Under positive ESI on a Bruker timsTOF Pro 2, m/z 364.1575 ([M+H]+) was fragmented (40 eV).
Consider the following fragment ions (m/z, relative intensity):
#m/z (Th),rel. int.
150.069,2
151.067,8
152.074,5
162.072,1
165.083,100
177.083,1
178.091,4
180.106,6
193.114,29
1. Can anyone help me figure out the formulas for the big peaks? 193.114 C11H14FN2+; 180.106 C10H13FN2+; 165.083 C9H10FN2+; 152.074 C8H9FN2+; 151.067 C8H8FN2+
2. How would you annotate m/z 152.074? C8H9FN2+
3. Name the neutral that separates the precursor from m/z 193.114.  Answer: C9H5N3O
4. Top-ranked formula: C20H18FN5O
5. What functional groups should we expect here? aniline nitrogen; nitrile; benzene ring; aryl fluoride
6. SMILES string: CN1CCCN(Cc2nnc(-c3ccc(C#N)cc3)o2)c2cc(F)ccc21
